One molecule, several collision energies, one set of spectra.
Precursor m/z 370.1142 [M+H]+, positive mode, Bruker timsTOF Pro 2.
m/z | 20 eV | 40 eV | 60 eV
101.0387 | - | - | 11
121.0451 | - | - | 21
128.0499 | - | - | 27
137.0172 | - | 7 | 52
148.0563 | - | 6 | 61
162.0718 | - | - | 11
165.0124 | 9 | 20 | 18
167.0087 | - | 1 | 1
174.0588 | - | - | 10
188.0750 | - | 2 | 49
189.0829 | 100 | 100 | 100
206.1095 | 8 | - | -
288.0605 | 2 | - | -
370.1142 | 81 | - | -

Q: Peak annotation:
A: 189.0829 C11H10FN2+, 188.0750 C11H9FN2+, 174.0588 C10H7FN2+, 165.0124 C7H5N2OS+, 148.0563 C9H7FN+, 137.0172 C6H5N2S+
Q: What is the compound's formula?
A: C18H16FN5OS
Q: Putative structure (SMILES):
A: Cn1ccnc1C(NC(=O)Cc1cn2ccsc2n1)c1ccccc1F
